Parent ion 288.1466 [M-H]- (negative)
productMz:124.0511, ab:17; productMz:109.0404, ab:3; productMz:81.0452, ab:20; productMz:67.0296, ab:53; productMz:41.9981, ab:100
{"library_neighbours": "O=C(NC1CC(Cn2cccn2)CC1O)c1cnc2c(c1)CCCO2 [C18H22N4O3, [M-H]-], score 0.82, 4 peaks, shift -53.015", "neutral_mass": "289.1539", "candidate_formulas": "C14H19N5O2 (0.0 ppm), C9H20ClN9 (+3.0 ppm), C9H19F4N5O (+4.5 ppm); 8 CHNOPSFCl formulas within 5 ppm", "formula": "C14H19N5O2", "fragments": "81.0452 C4H5N2-; 67.0296 C3H3N2-; 41.9981 CNO-", "smiles": "Cc1cc(=O)[nH]c(NC2CC(Cn3cccn3)CC2O)n1", "instrument": "Orbitrap ID-X", "collision_energy": "NCE 60%"}
